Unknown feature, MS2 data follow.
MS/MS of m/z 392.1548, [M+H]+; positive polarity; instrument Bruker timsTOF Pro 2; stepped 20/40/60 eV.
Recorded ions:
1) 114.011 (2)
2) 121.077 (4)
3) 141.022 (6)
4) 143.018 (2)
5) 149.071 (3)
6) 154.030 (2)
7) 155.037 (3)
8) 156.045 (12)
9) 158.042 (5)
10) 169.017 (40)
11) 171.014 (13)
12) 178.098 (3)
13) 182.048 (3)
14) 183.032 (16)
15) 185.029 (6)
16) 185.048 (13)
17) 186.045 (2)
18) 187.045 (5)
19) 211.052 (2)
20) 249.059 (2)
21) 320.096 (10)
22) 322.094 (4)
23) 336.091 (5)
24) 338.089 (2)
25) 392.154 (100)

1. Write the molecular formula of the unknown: C20H23ClFN3O2
2. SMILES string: CN(C)c1ncc(C(=O)N2CC(c3cccc(F)c3)OCC2(C)C)cc1Cl
